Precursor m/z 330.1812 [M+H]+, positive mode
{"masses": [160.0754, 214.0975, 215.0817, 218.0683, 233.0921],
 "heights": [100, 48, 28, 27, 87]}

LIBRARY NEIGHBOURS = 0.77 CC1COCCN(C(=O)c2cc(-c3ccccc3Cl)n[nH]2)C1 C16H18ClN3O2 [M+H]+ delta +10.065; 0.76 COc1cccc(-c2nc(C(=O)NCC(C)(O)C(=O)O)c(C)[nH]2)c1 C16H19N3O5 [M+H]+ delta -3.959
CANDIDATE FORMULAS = C18H23N3O3 (-0.1 ppm), C10H25ClFN7O2 (-0.9 ppm), C15H27ClF3NO (+1.8 ppm), C12H24N7O2P (+3.1 ppm), C15H24FN3O4 (-3.5 ppm); 17 CHNOPSFCl formulas within 5 ppm
FORMULA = C18H23N3O3
FRAGMENTS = 215.0817 C12H11N2O2+; 214.0975 C12H12N3O+
SMILES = COc1cccc(-c2nc(C(=O)N3CCOCC3(C)C)c(C)[nH]2)c1
NAME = 4-[2-(3-methoxyphenyl)-5-methyl-1H-imidazole-4-carbonyl]-3,3-dimethylmorpholine
INSTRUMENT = Orbitrap ID-X
COLLISION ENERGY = 60% (normalized)
